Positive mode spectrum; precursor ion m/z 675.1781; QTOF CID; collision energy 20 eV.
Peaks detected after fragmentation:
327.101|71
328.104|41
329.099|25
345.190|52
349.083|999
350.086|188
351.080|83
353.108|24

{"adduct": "[2M+Na]+", "neutral_mass": "326.0936", "formula": "C14H18N2O5S", "rdbe": "7"}
